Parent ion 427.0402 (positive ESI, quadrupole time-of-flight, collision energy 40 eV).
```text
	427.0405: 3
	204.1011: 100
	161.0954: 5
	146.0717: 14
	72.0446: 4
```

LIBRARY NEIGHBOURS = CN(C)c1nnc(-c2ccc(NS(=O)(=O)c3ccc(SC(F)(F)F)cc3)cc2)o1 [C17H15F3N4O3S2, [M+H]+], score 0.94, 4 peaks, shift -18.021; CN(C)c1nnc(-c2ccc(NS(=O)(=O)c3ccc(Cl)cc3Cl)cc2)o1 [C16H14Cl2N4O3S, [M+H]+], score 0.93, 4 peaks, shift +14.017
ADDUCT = [M+H]+
NEUTRAL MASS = 426.0320
FORMULA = C17H16Cl2N4O3S
GROUPS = aniline nitrogen; sulfonamide; benzene ring; aryl chloride
SMILES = Cc1c(Cl)cc(S(=O)(=O)Nc2ccc(-c3nnc(N(C)C)o3)cc2)cc1Cl
